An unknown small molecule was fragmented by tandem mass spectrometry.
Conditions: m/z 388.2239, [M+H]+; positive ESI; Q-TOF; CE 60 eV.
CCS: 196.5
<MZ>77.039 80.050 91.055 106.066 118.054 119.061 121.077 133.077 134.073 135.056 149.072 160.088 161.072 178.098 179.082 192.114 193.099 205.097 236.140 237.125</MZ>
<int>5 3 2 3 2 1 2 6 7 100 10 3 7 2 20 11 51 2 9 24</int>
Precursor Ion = C21H30N3O4+
Fragments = 237.125 C12H17N2O3+, 193.099 C10H13N2O2+, 192.114 C10H14N3O+, 179.082 C9H11N2O2+, 135.056 C7H7N2O+
Diagnostic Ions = 77.039 = phenyl
Formula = C21H29N3O4
Rdbe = 9
Smiles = COCCn1nc(C(=O)NCCOc2ccccc2C)c2c1C(C)OC(C)C2
